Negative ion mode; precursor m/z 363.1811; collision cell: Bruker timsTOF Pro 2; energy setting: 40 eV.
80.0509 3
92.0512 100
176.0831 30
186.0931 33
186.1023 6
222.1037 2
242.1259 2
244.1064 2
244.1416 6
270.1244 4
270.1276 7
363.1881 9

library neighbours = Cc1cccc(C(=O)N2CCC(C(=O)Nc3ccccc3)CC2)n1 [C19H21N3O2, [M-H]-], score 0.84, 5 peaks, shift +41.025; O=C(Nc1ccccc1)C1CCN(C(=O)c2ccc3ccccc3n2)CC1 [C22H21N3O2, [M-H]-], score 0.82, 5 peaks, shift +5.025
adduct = [M-H]-
neutral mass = 364.1899
candidate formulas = C13H28N6O4S (-2.5 ppm), C21H24N4O2 (-4.3 ppm), C16H27F3N4S (-6.8 ppm), C16H32N2O3S2 (+8.1 ppm), C11H25FN10OS (-9.3 ppm); 53 CHNOPSFCl formulas within 10 ppm
formula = C21H24N4O2
fragments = 270.1244 C15H16N3O2-; 244.1416 C14H18N3O-; 186.1023 C11H12N3-; 92.0512 C6H6N-; 80.0509 C5H6N-
rdbe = 12
groups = amide; secondary amine; benzene ring; pyridine; piperidine
smiles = O=C(Nc1ccccc1)C1CCN(C(=O)c2ccc3c(n2)CNCC3)CC1
